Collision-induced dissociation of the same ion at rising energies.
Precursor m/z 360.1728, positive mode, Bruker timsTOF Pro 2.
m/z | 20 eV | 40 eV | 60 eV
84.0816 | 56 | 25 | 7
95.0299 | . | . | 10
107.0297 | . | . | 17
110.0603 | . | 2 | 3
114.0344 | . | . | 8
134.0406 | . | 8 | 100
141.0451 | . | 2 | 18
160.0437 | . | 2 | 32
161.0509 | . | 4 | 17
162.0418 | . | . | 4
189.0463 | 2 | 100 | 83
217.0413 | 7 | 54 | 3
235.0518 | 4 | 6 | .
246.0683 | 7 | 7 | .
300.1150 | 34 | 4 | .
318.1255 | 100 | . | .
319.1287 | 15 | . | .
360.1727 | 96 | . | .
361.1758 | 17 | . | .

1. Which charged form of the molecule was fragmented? [M+H]+
2. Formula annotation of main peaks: 318.1255 C16H17FN3O3+, 300.1150 C16H15FN3O2+, 217.0413 C11H6FN2O2+, 189.0463 C10H6FN2O+, 161.0509 C9H6FN2+, 160.0437 C9H5FN2+, 141.0451 C9H5N2+, 95.0299 C6H4F+
3. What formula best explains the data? C19H22FN3O3
4. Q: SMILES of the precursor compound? CC(C)OC1CCCN(C(=O)c2nn(-c3ccc(F)cc3)ccc2=O)C1
